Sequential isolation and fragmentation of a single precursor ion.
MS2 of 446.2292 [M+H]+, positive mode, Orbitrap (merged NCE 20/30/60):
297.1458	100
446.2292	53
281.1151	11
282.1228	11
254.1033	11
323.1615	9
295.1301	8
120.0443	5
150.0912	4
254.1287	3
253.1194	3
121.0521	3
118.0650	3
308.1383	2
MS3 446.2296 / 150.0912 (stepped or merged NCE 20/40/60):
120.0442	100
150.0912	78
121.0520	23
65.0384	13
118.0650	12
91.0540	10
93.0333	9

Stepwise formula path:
C24H28N7O2+, minus C15H16N6O gives C9H12NO+
1. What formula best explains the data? C24H27N7O2
2. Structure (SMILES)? c1nn(C)c2nc(N3CCN(c4ccccc4OC)CC3)nc(Nc3cccc(OC)c3)c12
